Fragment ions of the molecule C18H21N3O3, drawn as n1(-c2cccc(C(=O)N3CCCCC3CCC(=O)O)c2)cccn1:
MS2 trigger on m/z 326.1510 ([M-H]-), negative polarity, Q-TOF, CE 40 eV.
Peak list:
m/z 67.029 I 11 = C3H3N2-; m/z 116.050 I 8 = C8H6N-; m/z 143.062 I 100 = C9H7N2-; m/z 227.119 I 2 = C14H15N2O-; m/z 255.150 I 15; m/z 282.161 I 6 = C17H20N3O-
